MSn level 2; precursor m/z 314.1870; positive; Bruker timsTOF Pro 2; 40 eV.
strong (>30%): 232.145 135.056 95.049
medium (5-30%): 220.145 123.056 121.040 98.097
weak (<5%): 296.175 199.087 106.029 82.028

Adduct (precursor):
[M+H]+
What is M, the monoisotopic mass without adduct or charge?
313.1790
What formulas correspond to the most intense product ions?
232.145 C13H18N3O+, 220.145 C12H18N3O+, 135.056 C7H7N2O+, 98.097 C6H12N+, 95.049 C6H7O+
m/z 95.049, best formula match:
C6H7O+
What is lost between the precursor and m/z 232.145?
C5H6O
Suggest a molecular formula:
C18H23N3O2
Structure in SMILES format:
O=C(c1ccc(NCc2ccoc2C)nc1)N1CCCC(C)C1
